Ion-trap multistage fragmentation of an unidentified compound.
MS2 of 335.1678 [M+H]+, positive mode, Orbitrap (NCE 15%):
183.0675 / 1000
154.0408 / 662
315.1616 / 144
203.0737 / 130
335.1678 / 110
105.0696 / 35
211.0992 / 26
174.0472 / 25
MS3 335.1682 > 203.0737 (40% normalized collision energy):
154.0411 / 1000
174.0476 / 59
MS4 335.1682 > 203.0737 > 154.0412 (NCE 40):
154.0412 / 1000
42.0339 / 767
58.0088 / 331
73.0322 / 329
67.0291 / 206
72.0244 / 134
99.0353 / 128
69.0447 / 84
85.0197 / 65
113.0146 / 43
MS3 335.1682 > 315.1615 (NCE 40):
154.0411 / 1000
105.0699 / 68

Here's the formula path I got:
C17H21F2N4O+ -(C10H12)-> C7H9F2N4O+ -(CH4FN)-> C6H5FN3O+
C17H21F2N4O+ -(FH)-> C17H20FN4O+
Q: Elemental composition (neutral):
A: C17H20F2N4O
Q: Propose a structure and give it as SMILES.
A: Cn1ncc(NC(=O)N2CC(C)(C)C2c2ccccc2)c1C(F)F
